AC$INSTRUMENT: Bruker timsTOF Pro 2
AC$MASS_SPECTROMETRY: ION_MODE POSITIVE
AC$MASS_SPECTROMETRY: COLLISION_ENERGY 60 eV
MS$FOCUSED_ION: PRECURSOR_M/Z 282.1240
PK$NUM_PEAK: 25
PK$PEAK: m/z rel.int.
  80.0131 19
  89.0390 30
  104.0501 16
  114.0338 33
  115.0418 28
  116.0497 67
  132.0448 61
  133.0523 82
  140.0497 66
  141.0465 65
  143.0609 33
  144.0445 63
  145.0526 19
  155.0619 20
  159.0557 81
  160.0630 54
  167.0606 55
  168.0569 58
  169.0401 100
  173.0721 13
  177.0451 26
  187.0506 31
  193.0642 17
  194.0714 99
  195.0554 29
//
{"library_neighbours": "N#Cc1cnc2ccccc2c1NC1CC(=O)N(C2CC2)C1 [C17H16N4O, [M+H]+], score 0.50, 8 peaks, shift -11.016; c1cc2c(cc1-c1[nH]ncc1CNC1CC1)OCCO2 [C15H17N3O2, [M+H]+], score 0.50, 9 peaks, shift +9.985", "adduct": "[M+H]+", "neutral_mass": "281.1164", "candidate_formulas": "C16H15N3O2 (+1.1 ppm), C9H15N9S (-1.4 ppm), C13H19ClF3N (+3.2 ppm), C8H19N5O4S (+3.4 ppm), C15H20ClNO2 (-5.5 ppm); 23 CHNOPSFCl formulas within 10 ppm", "formula": "C16H15N3O2", "groups": "amide, nitrile, benzene ring, pyridine", "name": "1-cyano-3-methyl-N-(1-oxo-1,2-dihydroisoquinolin-7-yl)cyclobutane-1-carboxamide", "smiles": "CC1CC(C#N)(C(=O)Nc2ccc3cc[nH]c(=O)c3c2)C1"}
